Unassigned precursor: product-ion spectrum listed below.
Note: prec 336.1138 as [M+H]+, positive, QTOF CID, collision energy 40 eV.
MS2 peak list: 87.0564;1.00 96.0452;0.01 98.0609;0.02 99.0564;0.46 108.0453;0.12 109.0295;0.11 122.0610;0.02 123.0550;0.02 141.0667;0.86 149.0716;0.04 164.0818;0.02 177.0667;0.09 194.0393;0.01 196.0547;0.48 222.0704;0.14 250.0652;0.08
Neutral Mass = 335.1052
Precursor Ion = C14H18N5O3S+
Fragments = 222.0704 C10H12N3OS+, 196.0547 C8H10N3OS+, 141.0667 C6H9N2O2+, 99.0564 C4H7N2O+, 87.0564 C3H7N2O+
Formula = C14H17N5O3S
Rdbe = 9
Smiles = Cc1occc1-c1nnc(SC(C)C(=O)N2CCNC2=O)n1C
